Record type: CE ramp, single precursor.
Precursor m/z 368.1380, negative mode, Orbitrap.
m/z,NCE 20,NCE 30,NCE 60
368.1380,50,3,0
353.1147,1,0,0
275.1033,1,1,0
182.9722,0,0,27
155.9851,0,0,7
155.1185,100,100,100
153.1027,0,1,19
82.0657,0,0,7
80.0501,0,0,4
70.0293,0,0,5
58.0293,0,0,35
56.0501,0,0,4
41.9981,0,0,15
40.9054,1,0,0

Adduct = [M-H]-
Fragments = 155.1185 C8H15N2O-, 153.1027 C8H13N2O-, 58.0293 C2H4NO-, 41.9981 CNO-
Formula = C17H24ClN3O4
Smiles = COc1cc(NC(=O)N2CCCC(CNC(C)=O)C2)c(OC)cc1Cl
